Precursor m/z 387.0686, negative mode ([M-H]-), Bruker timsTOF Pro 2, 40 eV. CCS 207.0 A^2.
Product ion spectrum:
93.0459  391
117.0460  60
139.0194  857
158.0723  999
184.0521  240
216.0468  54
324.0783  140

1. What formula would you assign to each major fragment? 324.0783 C17H14N3O2S-, 184.0521 C10H6N3O-, 158.0723 C9H8N3-, 93.0459 C5H5N2-
2. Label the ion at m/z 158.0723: C9H8N3-
3. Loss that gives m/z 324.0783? CH2ClN
4. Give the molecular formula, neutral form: C18H17ClN4O2S
5. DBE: 12
6. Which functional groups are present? amide; benzene ring; pyridine; pyrazole; aryl chloride
7. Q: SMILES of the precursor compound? Cc1c(C(=O)Nc2ccc(Cl)c(CS(C)=O)c2)cnn1-c1ccccn1
